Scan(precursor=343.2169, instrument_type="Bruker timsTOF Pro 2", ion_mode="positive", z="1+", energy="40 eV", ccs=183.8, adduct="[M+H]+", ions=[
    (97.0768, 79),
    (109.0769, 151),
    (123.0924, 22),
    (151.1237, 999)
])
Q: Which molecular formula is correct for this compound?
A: C16H30N4O2S
Q: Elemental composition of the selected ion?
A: C16H31N4O2S+
Q: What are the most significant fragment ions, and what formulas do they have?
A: 151.1237 C9H15N2+; 109.0769 C6H9N2+; 97.0768 C5H9N2+
Q: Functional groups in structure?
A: tertiary amine; sulfonamide; piperidine; pyrazole
Q: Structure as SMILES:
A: CN(C1CCN(Cc2cn(C)nc2C(C)(C)C)CC1)S(C)(=O)=O
